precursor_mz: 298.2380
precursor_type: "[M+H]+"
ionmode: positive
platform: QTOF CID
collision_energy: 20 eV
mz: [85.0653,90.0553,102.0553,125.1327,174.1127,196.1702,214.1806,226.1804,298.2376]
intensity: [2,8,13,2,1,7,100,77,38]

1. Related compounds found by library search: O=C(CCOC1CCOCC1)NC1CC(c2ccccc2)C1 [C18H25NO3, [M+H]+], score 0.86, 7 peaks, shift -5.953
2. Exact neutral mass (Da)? 297.2304
3. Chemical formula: C17H31NO3
4. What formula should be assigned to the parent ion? C17H32NO3+
5. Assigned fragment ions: 226.1804 C13H24NO2+, 214.1806 C12H24NO2+, 196.1702 C12H22NO+, 102.0553 C4H8NO2+, 90.0553 C3H8NO2+
6. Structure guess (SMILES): CC1CCCC(C(C)NC(=O)CCOC2CCOCC2)C1
7. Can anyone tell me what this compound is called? N-[1-(3-methylcyclohexyl)ethyl]-3-(oxan-4-yloxy)propanamide
